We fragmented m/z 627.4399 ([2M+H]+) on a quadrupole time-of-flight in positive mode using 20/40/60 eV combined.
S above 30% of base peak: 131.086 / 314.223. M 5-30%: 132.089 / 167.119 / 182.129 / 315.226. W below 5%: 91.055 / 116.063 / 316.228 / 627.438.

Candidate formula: C19H27N3O
Which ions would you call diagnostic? 91.055 = benzyl/tropylium
Translate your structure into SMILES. CN1CCC2(CCN(C(=O)NCc3ccc(C4CC4)cc3)C2)C1
Exam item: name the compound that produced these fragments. N-[(4-cyclopropylphenyl)methyl]-7-methyl-2,7-diazaspiro[4.4]nonane-2-carboxamide
